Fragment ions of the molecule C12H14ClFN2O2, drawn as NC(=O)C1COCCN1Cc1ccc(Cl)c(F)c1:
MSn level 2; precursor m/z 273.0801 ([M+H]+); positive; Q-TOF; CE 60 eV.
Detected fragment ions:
143.007:1.00 (C7H5ClF+) | 123.000:0.02 (C7H4Cl+) | 116.991:0.15 | 108.037:0.21 (C7H5F+) | 107.030:0.37 (C7H4F+) | 83.030:0.05
CCS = 159.3
